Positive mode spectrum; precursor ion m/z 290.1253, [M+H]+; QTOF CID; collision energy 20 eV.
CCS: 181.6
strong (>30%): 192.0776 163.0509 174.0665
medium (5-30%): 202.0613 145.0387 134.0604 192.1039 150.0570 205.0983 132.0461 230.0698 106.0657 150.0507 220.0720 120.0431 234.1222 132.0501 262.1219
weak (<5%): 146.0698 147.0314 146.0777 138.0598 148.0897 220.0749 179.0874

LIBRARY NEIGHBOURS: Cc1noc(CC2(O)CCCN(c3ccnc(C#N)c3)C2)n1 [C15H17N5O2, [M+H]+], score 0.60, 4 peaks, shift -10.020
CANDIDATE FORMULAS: C8H18F3N5OS (-1.4 ppm), C13H15N5O3 (+1.8 ppm), C10H21F2NO4S (+7.2 ppm); 26 CHNOPSFCl formulas within 10 ppm
FORMULA: C13H15N5O3
FRAGMENTS: 134.0604 C8H8NO+, 120.0431 C7H6NO+, 106.0657 C7H8N+
SMILES: n1(CC(=O)Nc2ccc(C(=O)OCCC)cc2)cnnn1
